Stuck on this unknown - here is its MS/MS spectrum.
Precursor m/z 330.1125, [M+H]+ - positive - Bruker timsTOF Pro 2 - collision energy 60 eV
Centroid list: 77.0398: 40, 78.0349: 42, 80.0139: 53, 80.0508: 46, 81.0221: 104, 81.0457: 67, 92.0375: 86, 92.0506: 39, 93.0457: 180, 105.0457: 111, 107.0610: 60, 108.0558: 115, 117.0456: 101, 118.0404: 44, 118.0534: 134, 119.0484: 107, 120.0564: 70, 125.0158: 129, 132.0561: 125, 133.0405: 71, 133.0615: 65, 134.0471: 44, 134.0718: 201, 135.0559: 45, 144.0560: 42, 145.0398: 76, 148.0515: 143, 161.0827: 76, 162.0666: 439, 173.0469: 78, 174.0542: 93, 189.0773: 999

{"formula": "C16H16ClN5O", "smiles": "Cc1nn(C)c(-n2cccn2)c1C(=O)NCc1ccccc1Cl", "name": "N-[(2-chlorophenyl)methyl]-2',5'-dimethyl-2'H-[1,3'-bipyrazole]-4'-carboxamide"}
